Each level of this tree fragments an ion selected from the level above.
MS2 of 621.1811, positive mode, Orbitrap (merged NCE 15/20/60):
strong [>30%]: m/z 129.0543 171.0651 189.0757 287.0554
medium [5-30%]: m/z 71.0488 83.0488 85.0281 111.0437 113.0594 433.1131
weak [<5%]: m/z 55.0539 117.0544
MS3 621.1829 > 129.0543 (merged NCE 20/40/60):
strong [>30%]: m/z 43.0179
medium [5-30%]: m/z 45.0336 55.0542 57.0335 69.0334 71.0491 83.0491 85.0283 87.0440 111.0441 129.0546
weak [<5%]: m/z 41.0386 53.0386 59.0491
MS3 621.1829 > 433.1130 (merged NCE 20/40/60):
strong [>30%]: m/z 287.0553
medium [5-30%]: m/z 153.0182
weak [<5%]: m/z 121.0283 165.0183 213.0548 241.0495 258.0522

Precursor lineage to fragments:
C29H33O15+ -(C23H24O12)-> C6H9O3+
C29H33O15+ -(C8H12O5)-> C21H21O10+
- What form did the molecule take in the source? [M+H]+
- MolecularFormula: C29H32O15
- Compound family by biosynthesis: Shikimates and Phenylpropanoids; Flavonoids; Flavonols
- Compound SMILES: CC(=O)OC1C(O)C(C)OC(Oc2c(-c3ccc(O)cc3)oc3cc(OC4OC(C)C(O)C(O)C4O)cc(O)c3c2=O)C1O
